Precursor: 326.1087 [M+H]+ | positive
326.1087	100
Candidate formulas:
C14H20N3O2PS (+0.1 ppm), C15H20ClN3OS (-0.4 ppm), C7H15F4N5O5 (+1.5 ppm), C18H13F2N3O (-3.8 ppm); 27 CHNOPSFCl formulas within 5 ppm
Composition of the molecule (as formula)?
C15H20ClN3OS
MS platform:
Orbitrap ID-X
Collision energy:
NCE 20
